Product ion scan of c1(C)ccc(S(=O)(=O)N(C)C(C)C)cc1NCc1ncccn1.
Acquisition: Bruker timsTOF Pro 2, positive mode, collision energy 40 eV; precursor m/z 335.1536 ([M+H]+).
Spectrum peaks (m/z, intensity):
81.045:5 94.053:12 106.065:12 144.081:12 156.068:24 169.076:6 170.082:8 171.092:100 181.076:14 182.081:8 183.079:46 198.103:52
